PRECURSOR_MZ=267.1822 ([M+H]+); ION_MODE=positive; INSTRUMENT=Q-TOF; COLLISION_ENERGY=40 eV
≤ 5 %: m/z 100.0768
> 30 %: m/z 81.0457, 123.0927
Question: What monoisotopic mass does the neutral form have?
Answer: 266.1743
Question: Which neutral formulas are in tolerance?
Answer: C10H23FN4O3 (-1.9 ppm), C13H22N4O2 (+2.4 ppm), C12H27ClN2O2 (-4.4 ppm), C12H26O6 (+7.5 ppm); 6 CHNOPSFCl formulas within 10 ppm
Question: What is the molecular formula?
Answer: C13H22N4O2
Question: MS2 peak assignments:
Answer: 123.0927 C7H11N2+, 81.0457 C4H5N2+
Question: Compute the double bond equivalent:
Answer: 5
Question: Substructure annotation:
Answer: amide; methoxy; tertiary amine; pyrrolidine; pyrazole
Question: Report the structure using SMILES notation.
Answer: COC1CC(C(N)=O)N(Cc2cnn(C(C)C)c2)C1
